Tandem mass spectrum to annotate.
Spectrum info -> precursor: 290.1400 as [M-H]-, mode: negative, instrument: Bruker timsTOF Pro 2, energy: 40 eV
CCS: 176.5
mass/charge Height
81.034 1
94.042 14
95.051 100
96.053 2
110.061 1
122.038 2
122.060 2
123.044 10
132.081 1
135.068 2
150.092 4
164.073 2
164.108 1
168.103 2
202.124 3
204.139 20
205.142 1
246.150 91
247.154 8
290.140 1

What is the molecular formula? C16H21NO4
What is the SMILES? C12CCCCC1CC(C(=O)O)N2C(=O)c1cc(C)c(C)o1
Give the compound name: 1-(4,5-dimethylfuran-2-carbonyl)-octahydro-1H-indole-2-carboxylic acid
